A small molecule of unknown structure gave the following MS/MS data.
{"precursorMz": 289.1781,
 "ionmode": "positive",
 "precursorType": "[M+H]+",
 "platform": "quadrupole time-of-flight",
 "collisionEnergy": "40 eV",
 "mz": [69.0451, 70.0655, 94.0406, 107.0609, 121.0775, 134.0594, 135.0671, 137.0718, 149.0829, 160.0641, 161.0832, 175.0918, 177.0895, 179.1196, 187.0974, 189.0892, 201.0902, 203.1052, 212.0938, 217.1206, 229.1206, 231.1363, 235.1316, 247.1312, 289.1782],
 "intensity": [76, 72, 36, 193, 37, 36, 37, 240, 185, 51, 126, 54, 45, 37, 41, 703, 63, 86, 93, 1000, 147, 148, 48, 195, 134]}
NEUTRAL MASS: 288.1699
PRECURSOR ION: C14H21N6O+
FORMULA: C14H20N6O
GROUPS: aniline nitrogen, pyrazole, pyrimidine
SMILES: CC1CCN(c2cc(-n3cccn3)nc(N)n2)CC(C)O1
